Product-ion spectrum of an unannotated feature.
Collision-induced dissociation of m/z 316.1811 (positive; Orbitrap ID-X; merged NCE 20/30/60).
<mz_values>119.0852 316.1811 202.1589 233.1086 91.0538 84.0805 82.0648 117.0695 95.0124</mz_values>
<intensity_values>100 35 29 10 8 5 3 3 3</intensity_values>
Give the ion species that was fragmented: [M+H]+. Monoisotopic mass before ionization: 315.1747. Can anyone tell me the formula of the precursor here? C18H23FN3O+. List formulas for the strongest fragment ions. 202.1589 C14H20N+, 119.0852 C9H11+, 91.0538 C7H7+, 84.0805 C5H10N+, 82.0648 C5H8N+. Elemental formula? C18H22FN3O. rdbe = 9. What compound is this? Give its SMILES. Cc1ccc(C)c(CN2CCC(Oc3ncc(F)cn3)CC2)c1.
